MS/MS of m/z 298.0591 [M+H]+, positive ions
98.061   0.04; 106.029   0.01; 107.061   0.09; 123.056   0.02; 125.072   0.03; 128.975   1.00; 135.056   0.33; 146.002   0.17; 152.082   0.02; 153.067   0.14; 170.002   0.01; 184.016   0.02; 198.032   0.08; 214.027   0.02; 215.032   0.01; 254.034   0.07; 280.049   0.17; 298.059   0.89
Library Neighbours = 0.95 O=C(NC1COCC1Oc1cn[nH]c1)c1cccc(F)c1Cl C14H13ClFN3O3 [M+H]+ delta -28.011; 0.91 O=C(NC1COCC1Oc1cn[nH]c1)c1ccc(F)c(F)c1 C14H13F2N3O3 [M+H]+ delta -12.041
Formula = C12H12ClN3O4
Precursor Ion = C12H13ClN3O4+
Fragments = 280.049 C12H11ClN3O3+, 254.034 C10H9ClN3O3+, 198.032 C9H9ClNO2+, 153.067 C7H9N2O2+, 146.002 C5H5ClNO2+, 128.975 C5H2ClO2+, 107.061 C6H7N2+, 98.061 C5H8NO+
Groups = amide, furan, pyrazole, aryl chloride
Smiles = O=C(NC1COCC1Oc1cn[nH]c1)c1ccoc1Cl
Instrument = Bruker timsTOF Pro 2
Collision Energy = 20 eV
Ccs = 157.1
